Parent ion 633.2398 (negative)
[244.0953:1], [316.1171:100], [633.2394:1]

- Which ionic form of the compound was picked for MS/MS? [2M-H]-
- Based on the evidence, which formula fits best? C15H18F3NO3
- Major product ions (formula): 316.1171 C15H17F3NO3-
- Proposed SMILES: CN(CCC(=O)O)C(=O)c1ccc(C(C)(C)C(F)(F)F)cc1
- Name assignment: 3-{N-methyl-1-[4-(1,1,1-trifluoro-2-methylpropan-2-yl)phenyl]formamido}propanoic acid
- Instrument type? Bruker timsTOF Pro 2
- Energy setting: 20 eV
- Collision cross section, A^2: 237.5
